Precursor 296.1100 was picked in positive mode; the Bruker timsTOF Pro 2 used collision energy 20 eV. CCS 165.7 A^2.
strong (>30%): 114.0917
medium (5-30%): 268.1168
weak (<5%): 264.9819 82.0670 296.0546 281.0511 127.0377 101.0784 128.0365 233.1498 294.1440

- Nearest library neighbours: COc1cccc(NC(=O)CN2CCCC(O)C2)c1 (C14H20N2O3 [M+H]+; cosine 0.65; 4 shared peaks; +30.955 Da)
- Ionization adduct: [M+H-NH3]+
- Formulas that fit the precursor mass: C8H18F2N8OS (+0.1 ppm), C15H18F2N2O3 (+2.3 ppm), C15H21FN2O2S (-4.8 ppm), C17H25ClOS (-7.0 ppm); 39 CHNOPSFCl formulas within 10 ppm
- Suggest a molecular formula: C15H18F2N2O3
- Major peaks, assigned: 268.1168 C14H16F2NO2+; 114.0917 C6H12NO+
- Can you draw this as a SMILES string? C1(COC)(C(N)=O)CCCN1C(=O)Cc1ccc(F)cc1F
